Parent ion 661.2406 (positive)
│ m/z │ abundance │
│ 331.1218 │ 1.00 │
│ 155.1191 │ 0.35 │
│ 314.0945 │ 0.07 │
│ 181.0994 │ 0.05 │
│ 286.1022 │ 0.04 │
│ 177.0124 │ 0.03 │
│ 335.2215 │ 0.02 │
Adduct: [2M+H]+
Formula: C16H18N4O2S
Fragments: 286.1022 C15H16N3OS+; 177.0124 C8H5N2OS+; 155.1191 C8H15N2O+
Smiles: N1(C(=O)c2c[nH]nc2-c2ccsc2)CC2CCCC2(C(N)=O)C1
Instrument: Bruker timsTOF Pro 2
Collision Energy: 40 eV
Ccs: 242.3
